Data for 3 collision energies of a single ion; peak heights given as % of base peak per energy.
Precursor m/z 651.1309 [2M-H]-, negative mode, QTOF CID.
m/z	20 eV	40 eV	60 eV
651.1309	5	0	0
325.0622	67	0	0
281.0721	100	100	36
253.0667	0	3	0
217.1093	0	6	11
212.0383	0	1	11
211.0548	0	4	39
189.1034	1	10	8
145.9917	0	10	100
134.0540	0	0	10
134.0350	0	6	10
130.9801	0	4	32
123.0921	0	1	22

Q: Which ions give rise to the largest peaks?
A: 145.9917 C4H4NO3S-; 134.0350 C6H4N3O-; 130.9801 C4H3O3S-
Q: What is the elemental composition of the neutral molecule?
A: C12H14N4O5S
Q: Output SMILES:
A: O=C(O)c1cn(C2CCCN(S(=O)(=O)c3ccco3)C2)nn1
